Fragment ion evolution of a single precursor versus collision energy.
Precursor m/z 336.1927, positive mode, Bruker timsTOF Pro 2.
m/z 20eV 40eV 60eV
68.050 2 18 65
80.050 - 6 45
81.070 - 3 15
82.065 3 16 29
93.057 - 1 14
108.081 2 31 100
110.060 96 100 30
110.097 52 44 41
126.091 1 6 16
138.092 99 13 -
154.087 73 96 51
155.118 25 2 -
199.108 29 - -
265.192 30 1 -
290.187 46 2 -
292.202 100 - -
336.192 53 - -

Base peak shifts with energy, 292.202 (C16H26N3O2+) first, then 108.081 (C7H10N+) at the top of the ramp.
Q: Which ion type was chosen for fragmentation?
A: [M+H]+
Q: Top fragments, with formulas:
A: 292.202 C16H26N3O2+, 290.187 C16H24N3O2+, 199.108 C9H15N2O3+, 155.118 C8H15N2O+, 154.087 C8H12NO2+, 138.092 C8H12NO+, 126.091 C7H12NO+, 110.097 C7H12N+
Q: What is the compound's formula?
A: C17H25N3O4
Q: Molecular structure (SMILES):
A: CCc1noc(CC)c1CNC(=O)C1CCC(C(=O)O)N1C1CC1
Q: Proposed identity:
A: 1-cyclopropyl-5-{[(3,5-diethyl-1,2-oxazol-4-yl)methyl]carbamoyl}pyrrolidine-2-carboxylic acid
